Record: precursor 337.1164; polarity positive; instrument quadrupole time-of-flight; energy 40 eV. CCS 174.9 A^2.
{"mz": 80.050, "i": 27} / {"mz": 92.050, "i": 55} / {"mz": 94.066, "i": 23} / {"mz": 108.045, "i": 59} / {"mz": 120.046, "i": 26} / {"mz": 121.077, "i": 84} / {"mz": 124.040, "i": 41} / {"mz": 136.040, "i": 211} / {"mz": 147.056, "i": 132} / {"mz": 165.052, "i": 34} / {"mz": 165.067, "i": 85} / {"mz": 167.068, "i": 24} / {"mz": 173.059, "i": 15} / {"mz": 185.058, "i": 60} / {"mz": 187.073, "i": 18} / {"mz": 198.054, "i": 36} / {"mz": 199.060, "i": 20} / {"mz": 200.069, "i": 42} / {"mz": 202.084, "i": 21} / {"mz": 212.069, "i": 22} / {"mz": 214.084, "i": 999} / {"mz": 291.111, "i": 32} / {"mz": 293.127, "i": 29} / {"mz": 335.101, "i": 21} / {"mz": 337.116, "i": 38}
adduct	[M+H]+
formula	C17H15F3N2O2
fragments	291.111 C16H14F3N2+, 214.084 C11H11F3N+, 200.069 C10H9F3N+, 198.054 C10H7F3N+, 185.058 C10H8F3+, 165.067 C8H9N2O2+, 136.040 C7H6NO2+, 124.040 C6H6NO2+
groups	carboxylic acid, tertiary amine, benzene ring, pyridine, trifluoromethyl
smiles	O=C(O)c1cccnc1CN1CCc2ccc(C(F)(F)F)cc2C1
